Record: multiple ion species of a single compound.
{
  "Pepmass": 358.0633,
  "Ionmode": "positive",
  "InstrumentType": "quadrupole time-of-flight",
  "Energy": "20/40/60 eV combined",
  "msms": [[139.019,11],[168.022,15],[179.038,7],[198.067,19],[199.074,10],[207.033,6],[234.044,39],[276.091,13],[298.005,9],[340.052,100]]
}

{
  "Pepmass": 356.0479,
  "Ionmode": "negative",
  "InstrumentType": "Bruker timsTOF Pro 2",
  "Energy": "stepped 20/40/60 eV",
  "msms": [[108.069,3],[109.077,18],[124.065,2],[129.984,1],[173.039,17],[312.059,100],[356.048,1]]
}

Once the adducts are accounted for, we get 357.0560 from 358.0633 as [M+H]+; 357.0552 from 356.0479 as [M-H]-.
formula	C14H16ClN3O4S
fragments	from the [M+H]+ precursor, 340.052 C14H15ClN3O3S+; 298.005 C11H9ClN3O3S+; 168.022 C6H6N3OS+
smiles	Cc1ccc(Cl)c(C(=O)O)c1NS(=O)(=O)c1cn(C(C)C)cn1
